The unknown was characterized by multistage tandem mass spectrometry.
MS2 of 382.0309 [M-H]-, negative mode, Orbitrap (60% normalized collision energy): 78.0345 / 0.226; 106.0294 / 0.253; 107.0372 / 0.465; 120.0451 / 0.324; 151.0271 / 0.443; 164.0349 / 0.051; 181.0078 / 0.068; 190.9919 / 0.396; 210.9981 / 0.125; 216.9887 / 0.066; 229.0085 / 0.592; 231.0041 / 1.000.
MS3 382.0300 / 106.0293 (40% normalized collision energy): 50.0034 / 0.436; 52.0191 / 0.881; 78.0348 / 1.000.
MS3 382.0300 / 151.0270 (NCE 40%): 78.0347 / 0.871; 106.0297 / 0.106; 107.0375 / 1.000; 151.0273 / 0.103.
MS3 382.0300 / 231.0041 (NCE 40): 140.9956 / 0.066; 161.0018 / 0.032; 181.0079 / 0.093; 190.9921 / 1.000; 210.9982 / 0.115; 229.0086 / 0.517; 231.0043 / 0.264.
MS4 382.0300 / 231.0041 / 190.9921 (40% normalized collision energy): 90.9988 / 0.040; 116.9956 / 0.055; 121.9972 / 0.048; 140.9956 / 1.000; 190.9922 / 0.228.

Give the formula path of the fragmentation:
C15H7F7NO3-, minus C9H3F7O2 gives C6H4NO-
C15H7F7NO3-, minus C8H2F7 gives C7H5NO3-
C15H7F7NO3-, minus C7H5NO3 gives C8H2F7-
{"formula": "C15H8F7NO3", "smiles": "O=C(O)c1cc(NCc2c(F)c(F)c(C(F)(F)F)c(F)c2F)ccc1O", "name": "Nelonemdaz"}
